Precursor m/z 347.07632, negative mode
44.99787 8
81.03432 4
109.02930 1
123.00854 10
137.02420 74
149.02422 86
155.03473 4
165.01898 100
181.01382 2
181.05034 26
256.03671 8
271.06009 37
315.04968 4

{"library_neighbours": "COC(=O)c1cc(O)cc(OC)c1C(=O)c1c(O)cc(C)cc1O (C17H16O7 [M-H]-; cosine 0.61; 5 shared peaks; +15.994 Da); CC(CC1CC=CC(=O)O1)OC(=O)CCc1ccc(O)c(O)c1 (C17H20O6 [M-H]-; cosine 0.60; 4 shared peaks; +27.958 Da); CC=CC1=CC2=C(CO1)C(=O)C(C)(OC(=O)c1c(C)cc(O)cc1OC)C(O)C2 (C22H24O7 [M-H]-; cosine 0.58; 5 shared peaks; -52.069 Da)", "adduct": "[M-H]-", "formula": "C17H16O8", "class": "Benzene and substituted derivatives / Diphenylethers", "smiles": "COC(=O)c1c(O)cc(C)cc1Oc1c(OC)cc(O)cc1C(=O)O", "instrument": "Orbitrap ID-X", "collision_energy": "NCE 20"}
